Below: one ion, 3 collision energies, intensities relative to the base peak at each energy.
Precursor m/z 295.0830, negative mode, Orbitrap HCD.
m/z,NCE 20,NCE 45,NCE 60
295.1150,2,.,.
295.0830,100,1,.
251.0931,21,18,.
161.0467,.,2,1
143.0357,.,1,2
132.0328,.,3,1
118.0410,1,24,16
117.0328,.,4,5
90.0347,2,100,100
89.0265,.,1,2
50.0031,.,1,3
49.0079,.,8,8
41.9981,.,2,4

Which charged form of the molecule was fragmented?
[M-H]-
Major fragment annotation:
251.0931 C14H11N4O-, 118.0410 C6H4N3-
Which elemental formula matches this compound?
C15H12N4O3
Proposed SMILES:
O=C(O)c1cccc(CNC(=O)c2ccc3n[nH]nc3c2)c1
